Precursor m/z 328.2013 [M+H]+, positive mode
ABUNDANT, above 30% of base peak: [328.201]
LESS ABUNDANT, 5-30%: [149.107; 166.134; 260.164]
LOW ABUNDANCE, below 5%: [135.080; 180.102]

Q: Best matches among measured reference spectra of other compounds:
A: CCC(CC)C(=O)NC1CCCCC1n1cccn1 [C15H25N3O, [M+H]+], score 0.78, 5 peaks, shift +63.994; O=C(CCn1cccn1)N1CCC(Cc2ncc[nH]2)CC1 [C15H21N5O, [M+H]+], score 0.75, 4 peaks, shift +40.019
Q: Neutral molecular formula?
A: C19H25N3O2
Q: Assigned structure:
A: CCOc1ccc(CC(=O)NC2CCC(n3cccn3)CC2)cc1
Q: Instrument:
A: Orbitrap ID-X
Q: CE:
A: NCE 20
